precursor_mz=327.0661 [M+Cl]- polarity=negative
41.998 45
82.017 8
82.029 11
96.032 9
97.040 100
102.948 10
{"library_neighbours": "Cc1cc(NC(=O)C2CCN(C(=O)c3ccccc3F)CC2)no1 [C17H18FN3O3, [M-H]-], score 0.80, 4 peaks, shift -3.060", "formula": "C13H13FN4O3", "rdbe": "9", "smiles": "Cc1cc(NC(=O)CNc2ccc(F)c(C(N)=O)c2)no1", "instrument": "Orbitrap ID-X", "collision_energy": "60% (normalized)"}
